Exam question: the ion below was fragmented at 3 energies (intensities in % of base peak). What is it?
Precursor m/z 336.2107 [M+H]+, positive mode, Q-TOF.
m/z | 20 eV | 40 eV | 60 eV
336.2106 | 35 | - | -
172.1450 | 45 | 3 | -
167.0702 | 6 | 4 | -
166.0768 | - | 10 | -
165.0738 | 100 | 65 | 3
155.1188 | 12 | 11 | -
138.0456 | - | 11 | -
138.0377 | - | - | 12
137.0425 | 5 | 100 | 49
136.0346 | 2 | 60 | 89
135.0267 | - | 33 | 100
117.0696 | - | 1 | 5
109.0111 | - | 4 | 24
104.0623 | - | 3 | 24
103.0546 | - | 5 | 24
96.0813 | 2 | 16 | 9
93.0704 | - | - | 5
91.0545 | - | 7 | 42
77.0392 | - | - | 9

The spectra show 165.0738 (C10H13S+) as the strongest signal at low energy, with 135.0267 (C8H7S+) taking its place at high energy.
Question: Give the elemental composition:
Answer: C18H29N3OS
Question: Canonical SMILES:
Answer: CCSc1ccccc1C(C)NC1CCN(CC(=O)NC)CC1
